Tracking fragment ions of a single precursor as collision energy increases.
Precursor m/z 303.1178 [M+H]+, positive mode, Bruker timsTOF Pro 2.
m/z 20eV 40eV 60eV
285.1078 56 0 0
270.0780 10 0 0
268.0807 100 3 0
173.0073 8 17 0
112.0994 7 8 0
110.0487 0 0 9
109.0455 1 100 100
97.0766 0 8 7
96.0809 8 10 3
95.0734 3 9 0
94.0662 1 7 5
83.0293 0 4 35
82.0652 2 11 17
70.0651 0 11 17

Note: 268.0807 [C13H15FNO2S+] is the top peak at low CE, replaced by 109.0455 [C7H6F+] once the energy is high.
FRAGMENTS: 285.1078 C13H18FN2O2S+; 268.0807 C13H15FNO2S+; 173.0073 C7H6FO2S+; 109.0455 C7H6F+; 96.0809 C6H10N+; 82.0652 C5H8N+; 70.0651 C4H8N+
FORMULA: C13H19FN2O3S
SMILES: C1CC(O)(CN)CCN1S(=O)(=O)c1ccc(F)cc1C
